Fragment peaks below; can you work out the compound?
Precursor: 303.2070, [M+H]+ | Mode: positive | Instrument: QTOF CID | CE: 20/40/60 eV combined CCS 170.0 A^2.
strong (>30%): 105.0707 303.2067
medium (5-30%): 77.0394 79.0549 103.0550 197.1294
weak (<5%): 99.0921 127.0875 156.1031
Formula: C18H26N2O2
Groups: amide; tertiary amine; benzene ring
Smiles: Cc1ccccc1CN1CCCN(C(=O)C2CCOC2)CC1
Name: 1-[(2-methylphenyl)methyl]-4-(oxolane-3-carbonyl)-1,4-diazepane
